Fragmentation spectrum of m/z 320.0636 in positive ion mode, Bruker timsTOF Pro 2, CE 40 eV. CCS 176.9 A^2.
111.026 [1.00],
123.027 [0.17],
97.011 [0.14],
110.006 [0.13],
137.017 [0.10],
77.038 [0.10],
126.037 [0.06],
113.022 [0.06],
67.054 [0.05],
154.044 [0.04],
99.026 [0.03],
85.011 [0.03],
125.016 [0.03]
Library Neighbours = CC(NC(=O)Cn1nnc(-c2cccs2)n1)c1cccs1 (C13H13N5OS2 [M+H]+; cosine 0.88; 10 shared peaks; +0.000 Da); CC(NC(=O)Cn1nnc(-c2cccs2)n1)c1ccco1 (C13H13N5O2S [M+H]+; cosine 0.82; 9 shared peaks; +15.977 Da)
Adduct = [M+H]+
Candidate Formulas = C13H13N5OS2 (+0.5 ppm), C10H14N3O7P (-1.9 ppm), C8H15ClFN3O7 (-6.1 ppm), C7H9F4N5O5 (+7.3 ppm), C10H19Cl2NO6 (-8.2 ppm); 72 CHNOPSFCl formulas within 10 ppm
Formula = C13H13N5OS2
Precursor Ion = C13H14N5OS2+
Fragments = 126.037 C6H8NS+, 111.026 C6H7S+, 97.011 C5H5S+
Name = 2-[5-(thiophen-2-yl)-2H-1,2,3,4-tetrazol-2-yl]-N-[2-(thiophen-2-yl)ethyl]acetamide
Smiles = c1ccc(CCNC(=O)Cn2nnc(-c3cccs3)n2)s1
